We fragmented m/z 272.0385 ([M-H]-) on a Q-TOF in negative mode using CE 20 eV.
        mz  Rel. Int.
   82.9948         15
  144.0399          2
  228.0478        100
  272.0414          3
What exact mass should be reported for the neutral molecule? 273.0460. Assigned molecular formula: C14H11NO3S. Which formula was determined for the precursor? C14H10NO3S-. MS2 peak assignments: 228.0478 C13H10NOS-, 82.9948 C4H3S-. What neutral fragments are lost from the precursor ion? CO2 (carbon dioxide) to 228.0478. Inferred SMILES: O=C(O)C1CN(C(=O)c2ccsc2)c2ccccc21.
